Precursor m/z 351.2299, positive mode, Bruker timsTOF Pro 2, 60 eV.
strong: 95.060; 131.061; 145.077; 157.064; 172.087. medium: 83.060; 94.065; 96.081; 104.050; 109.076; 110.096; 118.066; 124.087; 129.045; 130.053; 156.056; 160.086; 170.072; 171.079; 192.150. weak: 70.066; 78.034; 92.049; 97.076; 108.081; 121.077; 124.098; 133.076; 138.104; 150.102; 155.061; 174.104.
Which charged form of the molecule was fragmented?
[M+H]+
Best-fit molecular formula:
C20H26N6
What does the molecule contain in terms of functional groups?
tertiary amine; aniline nitrogen; pyridine; piperidine; pyrazole
Inferred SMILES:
CN(CC1CCCN(C)C1c1ccnn1C)c1ccnc2ccncc12
